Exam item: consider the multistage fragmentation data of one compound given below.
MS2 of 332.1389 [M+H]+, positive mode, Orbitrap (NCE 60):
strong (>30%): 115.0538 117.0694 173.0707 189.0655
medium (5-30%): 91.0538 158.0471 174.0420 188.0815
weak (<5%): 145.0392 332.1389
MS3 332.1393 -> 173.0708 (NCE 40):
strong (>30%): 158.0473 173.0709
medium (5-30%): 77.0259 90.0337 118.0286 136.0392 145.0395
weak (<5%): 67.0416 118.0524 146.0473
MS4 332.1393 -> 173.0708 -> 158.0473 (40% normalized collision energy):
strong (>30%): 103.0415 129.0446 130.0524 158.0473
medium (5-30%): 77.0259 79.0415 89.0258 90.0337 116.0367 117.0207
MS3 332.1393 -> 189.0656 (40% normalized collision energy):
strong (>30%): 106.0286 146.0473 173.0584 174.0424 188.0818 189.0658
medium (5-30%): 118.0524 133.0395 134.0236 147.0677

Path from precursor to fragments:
C20H18N3O2+ -(C10H9NO)-> C10H9N2O+ -(CH3)-> C9H6N2O+
Give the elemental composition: C20H17N3O2
Identify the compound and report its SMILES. CCc1nc2cc(-c3noc(C4(c5ccccc5)CC4)n3)ccc2o1
Proper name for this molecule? 2-ethyl-5-[5-(1-phenylcyclopropyl)-1,2,4-oxadiazol-3-yl]-1,3-benzoxazole
